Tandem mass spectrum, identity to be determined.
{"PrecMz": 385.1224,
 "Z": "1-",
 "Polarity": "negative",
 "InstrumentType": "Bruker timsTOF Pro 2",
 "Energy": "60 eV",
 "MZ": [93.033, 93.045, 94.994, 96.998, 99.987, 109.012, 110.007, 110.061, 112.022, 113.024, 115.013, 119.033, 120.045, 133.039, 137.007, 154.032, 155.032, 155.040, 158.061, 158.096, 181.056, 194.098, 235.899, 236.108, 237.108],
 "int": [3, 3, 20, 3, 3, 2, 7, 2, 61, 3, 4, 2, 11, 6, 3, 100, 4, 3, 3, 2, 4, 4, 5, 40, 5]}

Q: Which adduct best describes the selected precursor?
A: [M-H]-
Q: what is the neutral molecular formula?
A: C20H22N2O4S
Q: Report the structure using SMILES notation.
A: C1CC(C(=O)O)(c2ccccc2)CCN1C(=O)c1ccc(CNC(C)=O)s1
